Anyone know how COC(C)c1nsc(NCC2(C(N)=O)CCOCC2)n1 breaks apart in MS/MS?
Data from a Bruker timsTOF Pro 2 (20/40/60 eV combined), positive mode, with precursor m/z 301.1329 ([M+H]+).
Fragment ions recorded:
Mass:
252.0801,269.1066,140.0278,224.0856,97.0650,301.1328,128.0284,284.1058
norm. int.:
100,73,70,40,17,17,14,14
annotation:
C11H14N3O2S+,C11H17N4O2S+,C5H6N3S+,C10H14N3OS+,C6H9O+,C12H21N4O3S+,C4H6N3S+,C12H18N3O3S+
Ion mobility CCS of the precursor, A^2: 169.7
